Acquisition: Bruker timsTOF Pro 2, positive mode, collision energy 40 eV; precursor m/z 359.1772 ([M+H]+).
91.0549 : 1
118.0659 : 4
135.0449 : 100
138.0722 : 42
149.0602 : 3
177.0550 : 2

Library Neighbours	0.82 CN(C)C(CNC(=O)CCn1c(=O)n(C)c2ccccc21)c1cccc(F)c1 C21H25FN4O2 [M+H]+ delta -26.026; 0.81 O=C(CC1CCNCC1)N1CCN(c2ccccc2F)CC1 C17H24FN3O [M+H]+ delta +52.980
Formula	C20H23FN2O3
Fragments	149.0602 C9H9O2+; 138.0722 C8H9FN+
Groups	amide, tertiary amine, benzene ring, aryl fluoride
Smiles	CN(C)C(CNC(=O)CCc1ccc2c(c1)OCO2)c1cccc(F)c1
Name	3-(1,3-dioxaindan-5-yl)-N-[2-(dimethylamino)-2-(3-fluorophenyl)ethyl]propanamide
